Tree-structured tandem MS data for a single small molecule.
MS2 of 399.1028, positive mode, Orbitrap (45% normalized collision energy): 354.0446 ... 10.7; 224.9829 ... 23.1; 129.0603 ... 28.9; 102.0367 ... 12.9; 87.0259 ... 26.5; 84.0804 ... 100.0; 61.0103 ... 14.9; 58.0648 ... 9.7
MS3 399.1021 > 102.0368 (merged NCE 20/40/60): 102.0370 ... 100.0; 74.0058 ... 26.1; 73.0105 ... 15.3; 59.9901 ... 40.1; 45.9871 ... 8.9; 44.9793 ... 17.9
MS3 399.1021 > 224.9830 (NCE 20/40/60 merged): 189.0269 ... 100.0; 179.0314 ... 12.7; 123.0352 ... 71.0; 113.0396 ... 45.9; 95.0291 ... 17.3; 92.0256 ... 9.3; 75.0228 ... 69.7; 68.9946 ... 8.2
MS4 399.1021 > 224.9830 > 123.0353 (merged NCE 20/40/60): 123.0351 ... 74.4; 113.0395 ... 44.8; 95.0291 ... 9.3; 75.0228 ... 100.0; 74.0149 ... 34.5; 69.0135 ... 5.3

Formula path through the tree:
C15H22F3N2O3S2+ -(C11H14F3NO3S)-> C4H8NS+
C15H22F3N2O3S2+ -(C8H18N2S)-> C7H4F3O3S+
Which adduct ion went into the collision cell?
[M+H]+
Which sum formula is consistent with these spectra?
C15H21F3N2O3S2
In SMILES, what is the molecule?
CN(C)CC1CSCCCN1S(=O)(=O)c1ccc(OC(F)(F)F)cc1
